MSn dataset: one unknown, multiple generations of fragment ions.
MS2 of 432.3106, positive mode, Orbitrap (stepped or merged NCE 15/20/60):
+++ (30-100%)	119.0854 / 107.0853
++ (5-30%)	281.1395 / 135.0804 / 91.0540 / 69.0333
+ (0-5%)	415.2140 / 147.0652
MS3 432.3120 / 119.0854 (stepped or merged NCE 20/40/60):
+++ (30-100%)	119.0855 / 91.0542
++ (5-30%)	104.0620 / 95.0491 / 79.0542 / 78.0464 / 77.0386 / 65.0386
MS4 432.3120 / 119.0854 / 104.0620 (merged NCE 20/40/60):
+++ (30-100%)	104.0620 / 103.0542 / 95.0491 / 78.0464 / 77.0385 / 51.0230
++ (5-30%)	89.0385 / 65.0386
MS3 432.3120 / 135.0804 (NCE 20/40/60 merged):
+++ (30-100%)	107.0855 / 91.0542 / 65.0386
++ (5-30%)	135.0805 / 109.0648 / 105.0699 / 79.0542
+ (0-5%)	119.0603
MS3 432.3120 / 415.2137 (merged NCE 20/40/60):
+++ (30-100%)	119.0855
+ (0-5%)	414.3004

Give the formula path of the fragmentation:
C26H42NO4+, minus C17H31NO4 gives C9H11+, minus CH3 gives C8H8+
C26H42NO4+, minus C17H31NO3 gives C9H11O+
Q: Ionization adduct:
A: [M+H-H2O]+
Q: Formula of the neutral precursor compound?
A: C26H43NO5
Q: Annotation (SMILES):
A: CC(CCC(=O)NCC(=O)O)C1CCC2C3CCC4CC(O)CCC4(C)C3CC(O)C12C
Q: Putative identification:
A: Glycodeoxycholic acid
